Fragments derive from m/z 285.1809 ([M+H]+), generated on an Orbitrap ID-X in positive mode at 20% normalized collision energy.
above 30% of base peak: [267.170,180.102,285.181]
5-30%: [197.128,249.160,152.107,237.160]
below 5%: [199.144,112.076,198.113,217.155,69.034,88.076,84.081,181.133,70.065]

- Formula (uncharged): C14H24N2O4
- Proposed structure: C(=O)(C1CC1)N1CCCC(C(=O)NCC(C)(O)CO)C1
- Annotated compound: 1-cyclopropanecarbonyl-N-(2,3-dihydroxy-2-methylpropyl)piperidine-3-carboxamide
